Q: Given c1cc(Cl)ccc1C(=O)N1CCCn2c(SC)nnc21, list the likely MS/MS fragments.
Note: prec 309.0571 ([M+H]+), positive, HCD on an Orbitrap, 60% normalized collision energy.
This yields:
129.010 / 0.09, 138.994 / 1.00 (C7H4ClO+), 139.005 / 0.18
